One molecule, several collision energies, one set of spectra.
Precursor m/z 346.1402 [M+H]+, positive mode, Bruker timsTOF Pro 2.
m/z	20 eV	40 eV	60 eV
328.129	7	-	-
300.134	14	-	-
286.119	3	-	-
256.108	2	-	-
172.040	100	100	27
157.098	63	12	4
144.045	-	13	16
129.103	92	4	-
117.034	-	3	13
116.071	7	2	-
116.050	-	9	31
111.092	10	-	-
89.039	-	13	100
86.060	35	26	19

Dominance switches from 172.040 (C10H6NO2+) to 89.039 (C7H5+) across the collision energy range.
FRAGMENTS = 300.134 C16H18N3O3+, 172.040 C10H6NO2+, 157.098 C7H13N2O2+, 144.045 C9H6NO+, 129.103 C6H13N2O+, 116.050 C8H6N+, 89.039 C7H5+, 86.060 C4H8NO+
FORMULA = C17H19N3O5
SMILES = CC(=O)NCCN(C(=O)c1ccc(-c2cnco2)cc1)C(C)C(=O)O
